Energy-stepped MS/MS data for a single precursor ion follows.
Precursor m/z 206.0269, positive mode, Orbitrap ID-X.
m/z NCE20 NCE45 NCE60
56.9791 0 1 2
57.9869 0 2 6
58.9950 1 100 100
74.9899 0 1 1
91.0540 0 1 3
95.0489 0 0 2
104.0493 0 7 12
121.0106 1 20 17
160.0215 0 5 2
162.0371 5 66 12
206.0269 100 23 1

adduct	[M+H]+
fragments	162.0371 C9H8NS+
formula	C10H7NO2S
smiles	O=C(O)c1cnc(-c2ccccc2)s1
